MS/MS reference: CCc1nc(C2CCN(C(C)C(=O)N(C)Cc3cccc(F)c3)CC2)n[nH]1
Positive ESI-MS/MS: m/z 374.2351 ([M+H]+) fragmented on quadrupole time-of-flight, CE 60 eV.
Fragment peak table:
82.065 [43]
84.081 [110]
110.097 [530]
135.080 [58]
136.088 [145]
150.104 [999]
164.119 [407]
207.162 [458]
Collision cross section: 190.7
